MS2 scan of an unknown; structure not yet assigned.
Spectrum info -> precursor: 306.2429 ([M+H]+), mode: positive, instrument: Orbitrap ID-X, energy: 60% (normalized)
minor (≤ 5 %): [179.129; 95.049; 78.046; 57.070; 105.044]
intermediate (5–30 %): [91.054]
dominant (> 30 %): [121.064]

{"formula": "C19H31NO2", "smiles": "CC(C)C1CC(NCc2ccc(OC)cc2)CC(C(C)C)O1"}
